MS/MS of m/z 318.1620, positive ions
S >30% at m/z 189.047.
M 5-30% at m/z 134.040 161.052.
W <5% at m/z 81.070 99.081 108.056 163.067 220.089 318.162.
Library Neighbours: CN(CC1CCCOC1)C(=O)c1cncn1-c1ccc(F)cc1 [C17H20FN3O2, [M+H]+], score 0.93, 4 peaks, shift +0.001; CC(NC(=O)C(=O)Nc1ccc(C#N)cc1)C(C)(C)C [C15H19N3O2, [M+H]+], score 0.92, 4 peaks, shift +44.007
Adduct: [M+H]+
Candidate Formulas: C9H22ClF2N7O (+1.5 ppm), C17H20FN3O2 (+2.4 ppm), C17H23N3OS (-4.6 ppm); 31 CHNOPSFCl formulas within 10 ppm
Formula: C17H20FN3O2
Fragments: 189.047 C10H6FN2O+; 163.067 C9H8FN2+; 161.052 C9H6FN2+
Smiles: C1(CN(C)C(=O)c2cncn2-c2ccc(F)cc2)CCOCC1
Instrument: Bruker timsTOF Pro 2
Collision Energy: 40 eV
Ccs: 176.1
